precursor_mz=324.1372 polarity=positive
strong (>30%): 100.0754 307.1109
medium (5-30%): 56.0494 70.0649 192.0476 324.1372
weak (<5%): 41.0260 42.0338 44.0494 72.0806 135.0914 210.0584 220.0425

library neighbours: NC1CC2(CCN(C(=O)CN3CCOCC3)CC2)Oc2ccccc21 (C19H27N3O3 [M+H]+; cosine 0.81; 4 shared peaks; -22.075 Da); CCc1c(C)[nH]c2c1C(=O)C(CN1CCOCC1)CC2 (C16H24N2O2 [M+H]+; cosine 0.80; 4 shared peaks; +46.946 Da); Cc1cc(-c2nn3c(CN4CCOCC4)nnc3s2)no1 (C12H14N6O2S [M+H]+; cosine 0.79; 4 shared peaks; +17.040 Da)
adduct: [M+H]+
formula: C15H21N3O3S
fragments: 307.1109 C15H19N2O3S+, 192.0476 C10H10NOS+, 100.0754 C5H10NO+, 70.0649 C4H8N+, 56.0494 C3H6N+
diagnostic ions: 100.0754 = methylene-morpholinium
smiles: NC(=O)c1c(NC(=O)CN2CCOCC2)sc2c1CCCC2
name: 2-[(morpholin-4-ylacetyl)amino]-4,5,6,7-tetrahydro-1-benzothiophene-3-carboxamide
instrument: Orbitrap ID-X, MSn scans merged into one pseudo-MS2
collision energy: merged NCE 20/30/40/60
